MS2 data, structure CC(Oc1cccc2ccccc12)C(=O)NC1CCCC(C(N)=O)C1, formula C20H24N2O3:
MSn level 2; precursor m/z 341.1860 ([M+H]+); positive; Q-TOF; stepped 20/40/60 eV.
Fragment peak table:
LARGE, over 30%: 126.092 / 171.081
MEDIUM, 5 to 30%: 81.071 / 127.055 / 128.063 / 143.086 / 152.063 / 153.070 / 180.103 / 199.076 / 306.149 / 341.187
Collision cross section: 185.2
